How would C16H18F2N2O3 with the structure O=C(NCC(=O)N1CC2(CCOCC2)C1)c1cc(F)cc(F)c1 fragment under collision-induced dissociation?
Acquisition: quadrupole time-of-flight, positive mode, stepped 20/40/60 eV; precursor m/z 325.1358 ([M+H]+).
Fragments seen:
**HIGH (>30%)** 128.1078, 141.0160, 325.1367
**MID (5-30%)** 113.0203, 170.0420, 198.0370
**LOW (<5%)** 81.0702, 93.0702, 111.0811, 140.1077, 307.1262
